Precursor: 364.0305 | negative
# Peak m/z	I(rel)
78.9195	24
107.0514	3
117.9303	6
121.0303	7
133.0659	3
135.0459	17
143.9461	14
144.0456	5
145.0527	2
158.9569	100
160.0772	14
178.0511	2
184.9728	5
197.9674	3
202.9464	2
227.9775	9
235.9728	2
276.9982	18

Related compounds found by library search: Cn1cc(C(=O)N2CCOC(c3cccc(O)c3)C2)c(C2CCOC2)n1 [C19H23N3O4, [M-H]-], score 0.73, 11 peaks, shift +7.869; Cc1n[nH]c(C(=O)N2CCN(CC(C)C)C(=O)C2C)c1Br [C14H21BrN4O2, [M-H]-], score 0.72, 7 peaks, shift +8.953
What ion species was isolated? [M-H]-
Molecular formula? C15H16BrN3O3
Functional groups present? amide; phenol; benzene ring; morpholine; pyrazole; aryl bromide
Annotated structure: O1CCN(C(=O)c2[nH]nc(C)c2Br)CC1c1cccc(O)c1
Known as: 3-[4-(4-bromo-3-methyl-1H-pyrazole-5-carbonyl)morpholin-2-yl]phenol
Which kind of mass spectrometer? Bruker timsTOF Pro 2
Energy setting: 40 eV
Collision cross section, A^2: 181.9
